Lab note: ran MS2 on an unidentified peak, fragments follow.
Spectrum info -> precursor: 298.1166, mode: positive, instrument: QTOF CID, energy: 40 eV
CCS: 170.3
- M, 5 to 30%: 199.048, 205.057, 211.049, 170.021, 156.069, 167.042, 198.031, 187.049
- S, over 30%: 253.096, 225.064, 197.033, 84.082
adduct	[M+H]+
neutral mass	297.1089
precursor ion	C14H15F3N3O+
fragments	253.096 C13H12F3N2+; 225.064 C11H8F3N2+; 211.049 C10H6F3N2+; 205.057 C11H7F2N2+; 199.048 C9H6F3N2+; 197.033 C9H4F3N2+; 170.021 C8H3F3N+; 84.082 C5H10N+
neutral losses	CH3NO (formamide (or NH3 + CO)) to 253.096
formula	C14H14F3N3O
rdbe	8
groups	lactam; aniline nitrogen; nitrile; benzene ring; trifluoromethyl
name	4-[(2-oxoazepan-3-yl)amino]-2-(trifluoromethyl)benzonitrile
smiles	N#Cc1ccc(NC2CCCCNC2=O)cc1C(F)(F)F
